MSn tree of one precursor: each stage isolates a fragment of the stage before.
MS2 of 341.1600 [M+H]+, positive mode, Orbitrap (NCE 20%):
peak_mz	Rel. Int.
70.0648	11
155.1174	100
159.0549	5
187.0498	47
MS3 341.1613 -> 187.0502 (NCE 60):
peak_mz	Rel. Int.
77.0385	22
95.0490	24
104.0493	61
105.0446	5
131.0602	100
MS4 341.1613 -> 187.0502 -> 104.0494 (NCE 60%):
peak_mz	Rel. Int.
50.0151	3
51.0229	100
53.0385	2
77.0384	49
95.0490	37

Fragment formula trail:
C18H21N4O3+ -(C8H14N2O)-> C10H7N2O2+ -(C3HNO2)-> C7H6N+
formula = C18H20N4O3
smiles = O=C(NC1CC1)C1CCCN1C(=O)Cn1c(=O)cnc2ccccc21
